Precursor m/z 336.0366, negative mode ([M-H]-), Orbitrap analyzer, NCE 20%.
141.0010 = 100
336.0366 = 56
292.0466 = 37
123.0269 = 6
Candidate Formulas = C15H15NO4S2 (-1.1 ppm), C16H14ClFNO2P (+1.2 ppm), C10H15F4NO3S2 (+2.8 ppm); 48 CHNOPSFCl formulas within 5 ppm
Formula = C15H15NO4S2
Fragments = 292.0466 C14H14NO2S2-; 141.0010 C6H5O2S-; 123.0269 C7H7S-
Neutral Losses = CO2 (carbon dioxide) to 292.0466
Smiles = O=C(O)c1ccc(S(=O)(=O)N2CCCC2c2ccsc2)cc1
